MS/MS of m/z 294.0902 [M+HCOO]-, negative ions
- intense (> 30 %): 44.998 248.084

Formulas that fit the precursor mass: C14H16ClNO (-0.2 ppm), C12H12FN3O2 (+2.6 ppm), C11H17ClFNO2 (-4.8 ppm); 7 CHNOPSFCl formulas within 5 ppm. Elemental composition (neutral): C14H16ClNO. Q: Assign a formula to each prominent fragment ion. 248.084 C14H15ClNO-. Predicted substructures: amide; benzene ring; aryl chloride. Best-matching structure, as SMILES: O=C(Nc1cccc(Cl)c1)C1C2CCCCC21. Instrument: Orbitrap ID-X. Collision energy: 15% (normalized).
